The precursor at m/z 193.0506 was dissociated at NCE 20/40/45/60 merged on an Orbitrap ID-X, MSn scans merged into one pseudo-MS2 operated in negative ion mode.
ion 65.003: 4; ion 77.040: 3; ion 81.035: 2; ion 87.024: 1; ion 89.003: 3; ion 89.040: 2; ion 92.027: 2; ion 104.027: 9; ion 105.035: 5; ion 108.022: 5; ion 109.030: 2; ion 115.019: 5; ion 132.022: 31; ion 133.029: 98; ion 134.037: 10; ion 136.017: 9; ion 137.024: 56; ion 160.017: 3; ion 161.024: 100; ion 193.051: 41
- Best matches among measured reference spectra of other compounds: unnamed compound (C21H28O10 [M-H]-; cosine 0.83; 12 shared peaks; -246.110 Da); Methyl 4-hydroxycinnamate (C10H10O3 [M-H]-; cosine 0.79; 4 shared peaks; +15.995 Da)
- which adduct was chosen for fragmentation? [M-H]-
- Suggest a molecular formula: C10H10O4
- Which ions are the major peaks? 161.024 C9H5O3-; 134.037 C8H6O2-; 133.029 C8H5O2-; 132.022 C8H4O2-; 108.022 C6H4O2-
- Mass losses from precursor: CH4O (methanol) to 161.024
- Metabolite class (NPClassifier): Shikimates and Phenylpropanoids; Phenylpropanoids (C6-C3)
- Molecular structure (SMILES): COC(=O)C=Cc1ccc(O)c(O)c1
- Library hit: Methyl caffeate
- Anyone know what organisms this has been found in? Actaea racemosa, Phellodendron chinense, Phellodendron amurense, Perilla frutescens and 19 more
